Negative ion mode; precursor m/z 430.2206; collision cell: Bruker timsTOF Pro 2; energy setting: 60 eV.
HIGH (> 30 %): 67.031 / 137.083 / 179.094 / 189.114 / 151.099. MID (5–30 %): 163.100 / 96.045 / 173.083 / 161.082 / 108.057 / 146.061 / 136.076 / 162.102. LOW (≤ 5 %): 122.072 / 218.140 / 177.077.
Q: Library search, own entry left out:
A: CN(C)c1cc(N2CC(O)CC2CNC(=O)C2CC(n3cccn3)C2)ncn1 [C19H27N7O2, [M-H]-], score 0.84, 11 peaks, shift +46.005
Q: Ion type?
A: [M+HCOO]-
Q: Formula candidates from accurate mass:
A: C19H27N7O2 (-0.6 ppm), C24H29F2NO (+1.8 ppm), C18H31N3O6 (+2.9 ppm), C16H30F3N3O4 (+9.2 ppm); 47 CHNOPSFCl formulas within 10 ppm
Q: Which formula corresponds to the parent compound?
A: C19H27N7O2
Q: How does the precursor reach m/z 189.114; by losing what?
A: C10H15N3O4
Q: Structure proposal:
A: CN(C)c1cc(N2CC(O)CC2CNC(=O)C2CC(n3ccnc3)C2)ncn1
